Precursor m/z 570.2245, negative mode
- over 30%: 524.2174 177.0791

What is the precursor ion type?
[M+HCOO]-
Which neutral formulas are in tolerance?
C31H31N3O5 (-0.1 ppm), C21H35ClF3N7OS (-0.3 ppm), C18H33ClF5N7O3 (+1.8 ppm), C18H36ClN9O5S (+2.7 ppm); 156 CHNOPSFCl formulas within 5 ppm
So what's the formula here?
C31H31N3O5
Give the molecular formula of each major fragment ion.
524.2174 C31H30N3O5-, 177.0791 C10H11NO2-
Equivalents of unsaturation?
18
Chemical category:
Organoheterocyclic compounds > Diazanaphthalenes > Benzodiazines
Proposed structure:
COc1ccc(C2Nc3ccccc3C(=O)N2Cc2ccco2)cc1COc1c(C)cc(NC(C)=O)cc1C
Instrument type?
Orbitrap ID-X
Collision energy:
NCE 15
